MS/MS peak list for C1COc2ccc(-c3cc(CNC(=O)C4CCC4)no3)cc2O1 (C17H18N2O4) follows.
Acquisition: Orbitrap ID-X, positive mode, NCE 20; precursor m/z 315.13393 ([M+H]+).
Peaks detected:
FAINT (≤ 5 %): 112.07569 234.07634
MODERATE (5–30 %): 55.05426 83.04912 315.13422 297.12384 188.07079 84.08076
INTENSE (> 30 %): 233.09233
